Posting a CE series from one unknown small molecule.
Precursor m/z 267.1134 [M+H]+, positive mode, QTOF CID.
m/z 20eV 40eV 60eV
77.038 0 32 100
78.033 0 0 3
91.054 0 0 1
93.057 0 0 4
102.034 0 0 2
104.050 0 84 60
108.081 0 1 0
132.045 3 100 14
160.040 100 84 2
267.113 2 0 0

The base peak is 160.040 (C9H6NO2+) when the collision energy is low and 77.038 (C6H5+) when it is high.
FRAGMENTS: 160.040 C9H6NO2+, 132.045 C8H6NO+, 104.050 C7H6N+, 77.038 C6H5+
FORMULA: C16H14N2O2
SMILES: Cc1cccc(NC(=O)c2oc3ccccc3c2N)c1
